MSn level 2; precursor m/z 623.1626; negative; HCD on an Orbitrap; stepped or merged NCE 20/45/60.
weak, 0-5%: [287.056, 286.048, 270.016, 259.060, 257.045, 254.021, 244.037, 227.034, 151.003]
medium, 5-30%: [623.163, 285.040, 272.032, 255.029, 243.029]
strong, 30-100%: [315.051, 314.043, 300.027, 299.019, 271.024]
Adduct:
[M-H]-
Based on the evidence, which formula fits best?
C28H32O16
2D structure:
COc1cc(-c2oc3cc(O)cc(O)c3c(=O)c2OC2OC(COC3OC(C)C(O)C(O)C3O)C(O)C(O)C2O)ccc1O
Natural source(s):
Calendula officinalis, Ginkgo biloba, among others
